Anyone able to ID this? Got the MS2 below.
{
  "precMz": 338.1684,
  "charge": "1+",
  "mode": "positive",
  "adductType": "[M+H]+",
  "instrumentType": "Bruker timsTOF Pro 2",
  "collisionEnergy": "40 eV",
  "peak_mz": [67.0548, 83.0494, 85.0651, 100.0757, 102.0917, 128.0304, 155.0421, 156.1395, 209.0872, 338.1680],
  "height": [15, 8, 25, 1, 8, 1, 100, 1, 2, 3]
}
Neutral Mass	337.1602
Precursor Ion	C17H22F2N3O2+
Fragments	155.0421 C7H5F2N2+; 102.0917 C5H12NO+; 85.0651 C5H9O+; 83.0494 C5H7O+; 67.0548 C5H7+
Formula	C17H21F2N3O2
Rdbe	8
Groups	amide; benzene ring; imidazole; aryl fluoride
Smiles	CC(C)C(C(=O)NC1CCOCC1)n1cnc2cc(F)c(F)cc21
Name	2-(5,6-difluoro-1H-1,3-benzodiazol-1-yl)-3-methyl-N-(oxan-4-yl)butanamide
